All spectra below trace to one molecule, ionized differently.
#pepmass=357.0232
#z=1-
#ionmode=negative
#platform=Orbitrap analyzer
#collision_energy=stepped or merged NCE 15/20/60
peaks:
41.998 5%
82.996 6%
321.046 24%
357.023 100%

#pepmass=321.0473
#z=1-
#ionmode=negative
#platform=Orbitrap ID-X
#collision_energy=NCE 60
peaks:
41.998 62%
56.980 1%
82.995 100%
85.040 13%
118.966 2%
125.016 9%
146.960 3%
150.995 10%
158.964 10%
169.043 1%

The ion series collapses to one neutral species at 322.0538 from 357.0232 as [M+Cl]-; 322.0546 from 321.0473 as [M-H]-.
- Assigned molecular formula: C15H15ClN2O2S
- Major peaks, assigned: from the [M+Cl]- precursor, 321.046 C15H14ClN2O2S-; 82.996 C4H3S-; 41.998 CNO-
- What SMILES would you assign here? O=C(Cc1ccc(Cl)cc1)NCCNC(=O)c1cccs1
